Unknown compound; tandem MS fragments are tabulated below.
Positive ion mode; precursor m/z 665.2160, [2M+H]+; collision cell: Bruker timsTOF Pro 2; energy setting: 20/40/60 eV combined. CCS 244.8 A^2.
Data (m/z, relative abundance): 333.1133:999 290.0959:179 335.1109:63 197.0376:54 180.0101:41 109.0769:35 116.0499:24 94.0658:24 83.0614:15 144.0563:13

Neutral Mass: 332.1055
Formula: C14H16N6O2S
Rdbe: 10
Groups: nitrile; sulfonamide; benzene ring
Smiles: Cc1cc(S(=O)(=O)NC2CCc3nnnn3CC2)ccc1C#N
Name: 4-cyano-3-methyl-N-{5H,6H,7H,8H,9H-[1,2,3,4]tetrazolo[1,5-a]azepin-7-yl}benzene-1-sulfonamide
